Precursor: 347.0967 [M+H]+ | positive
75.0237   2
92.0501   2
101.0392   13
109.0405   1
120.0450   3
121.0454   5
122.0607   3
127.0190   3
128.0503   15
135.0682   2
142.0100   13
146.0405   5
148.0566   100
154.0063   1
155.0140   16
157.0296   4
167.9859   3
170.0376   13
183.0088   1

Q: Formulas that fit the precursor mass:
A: C18H16ClFN2O2 (+2.9 ppm), C17H19N2O2PS (-3.1 ppm), C10H21Cl2FN6S (-4.4 ppm), C13H16ClF5N2O (+6.6 ppm), C23H16ClF (-8.8 ppm); 100 CHNOPSFCl formulas within 10 ppm
Q: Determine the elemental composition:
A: C18H16ClFN2O2
Q: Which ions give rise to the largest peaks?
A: 157.0296 C10H5O2+; 148.0566 C9H7FN+; 146.0405 C9H5FN+
Q: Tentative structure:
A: COc1ccc(N(C)C(=O)Cc2c[nH]c3cc(F)ccc23)cc1Cl
Q: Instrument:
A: Bruker timsTOF Pro 2
Q: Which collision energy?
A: 60 eV
Q: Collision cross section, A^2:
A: 184.0
